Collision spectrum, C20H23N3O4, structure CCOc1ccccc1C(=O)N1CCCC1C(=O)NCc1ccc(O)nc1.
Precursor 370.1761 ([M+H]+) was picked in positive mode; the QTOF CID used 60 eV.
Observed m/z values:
strong (>30%): 121.029 [C7H5O2+] 121.066 [C8H9O+]
medium (5-30%): 93.034 [C6H5O+] 131.050 [C9H7O+] 103.055 [C8H7+] 93.070 [C7H9+] 149.060 [C9H9O2+] 77.039 [C6H5+]
